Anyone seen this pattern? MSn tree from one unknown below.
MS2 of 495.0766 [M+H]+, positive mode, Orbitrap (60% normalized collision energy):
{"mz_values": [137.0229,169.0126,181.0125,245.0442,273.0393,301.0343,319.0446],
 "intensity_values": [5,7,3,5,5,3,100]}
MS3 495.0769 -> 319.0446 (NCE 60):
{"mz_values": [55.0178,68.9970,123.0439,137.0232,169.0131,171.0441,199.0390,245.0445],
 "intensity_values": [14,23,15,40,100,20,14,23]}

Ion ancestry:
C21H19O14+ -(C6H8O6)-> C15H11O8+
formula: C21H18O14
name: Hibifolin
smiles: O=C(O)C1OC(Oc2c(O)cc(O)c3c(=O)c(O)c(-c4ccc(O)c(O)c4)oc23)C(O)C(O)C1O
main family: Malvaceae
